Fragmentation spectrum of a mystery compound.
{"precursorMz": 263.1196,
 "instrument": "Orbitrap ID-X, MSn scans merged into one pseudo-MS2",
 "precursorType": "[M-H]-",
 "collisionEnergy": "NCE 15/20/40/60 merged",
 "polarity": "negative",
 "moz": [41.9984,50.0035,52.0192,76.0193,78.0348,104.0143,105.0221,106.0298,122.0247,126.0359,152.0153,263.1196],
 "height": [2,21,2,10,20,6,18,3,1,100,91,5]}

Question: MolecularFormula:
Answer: C14H17FN2O2
Question: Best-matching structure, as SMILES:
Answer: OC1(CNc2nc3c(F)cccc3o2)CCCCC1
